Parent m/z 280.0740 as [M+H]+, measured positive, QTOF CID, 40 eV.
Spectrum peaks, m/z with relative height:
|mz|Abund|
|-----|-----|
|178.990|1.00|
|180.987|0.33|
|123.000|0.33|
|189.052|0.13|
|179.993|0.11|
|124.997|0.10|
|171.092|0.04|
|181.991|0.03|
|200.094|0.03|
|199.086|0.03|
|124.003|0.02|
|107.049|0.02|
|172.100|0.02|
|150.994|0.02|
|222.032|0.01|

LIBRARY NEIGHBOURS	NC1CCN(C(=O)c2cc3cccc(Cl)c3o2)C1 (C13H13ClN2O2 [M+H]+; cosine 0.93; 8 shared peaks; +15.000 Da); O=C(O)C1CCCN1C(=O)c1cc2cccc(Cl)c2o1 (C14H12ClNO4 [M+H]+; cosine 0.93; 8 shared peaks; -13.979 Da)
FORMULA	C14H14ClNO3
GROUPS	amide; benzene ring; morpholine; furan; aryl chloride
SMILES	CC1COCCN1C(=O)c1cc2cc(Cl)ccc2o1
